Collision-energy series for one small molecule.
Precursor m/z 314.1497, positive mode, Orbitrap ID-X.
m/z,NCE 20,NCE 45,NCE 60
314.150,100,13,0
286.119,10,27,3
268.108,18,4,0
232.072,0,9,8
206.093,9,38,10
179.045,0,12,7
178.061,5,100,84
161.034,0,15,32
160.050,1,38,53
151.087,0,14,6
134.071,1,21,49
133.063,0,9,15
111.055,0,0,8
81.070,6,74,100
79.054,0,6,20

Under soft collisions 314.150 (C17H20N3O3+) leads; under hard collisions 81.070 (C6H9+) leads.
1. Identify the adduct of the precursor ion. [M+H]+
2. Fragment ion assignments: 286.119 C15H16N3O3+, 268.108 C15H14N3O2+, 206.093 C10H12N3O2+, 178.061 C8H8N3O2+, 161.034 C8H5N2O2+, 160.050 C8H6N3O+, 134.071 C7H8N3+, 133.063 C7H7N3+
3. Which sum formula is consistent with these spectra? C17H19N3O3
4. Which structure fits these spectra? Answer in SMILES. CCOC(=O)c1cnn2ccc(NC(=O)C3CC=CCC3)cc12
